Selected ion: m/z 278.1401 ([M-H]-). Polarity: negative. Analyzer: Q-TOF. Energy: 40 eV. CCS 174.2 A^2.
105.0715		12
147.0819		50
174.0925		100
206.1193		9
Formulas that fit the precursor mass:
C15H21NO4 (+1.1 ppm), C13H23F2NOS (+1.9 ppm), C13H26FNS2 (-6.1 ppm), C13H20F3NO2 (+9.9 ppm); 13 CHNOPSFCl formulas within 10 ppm
Q: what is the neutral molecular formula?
C15H21NO4
Report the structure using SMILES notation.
COCCN(CCC(=O)O)C(=O)c1cc(C)cc(C)c1
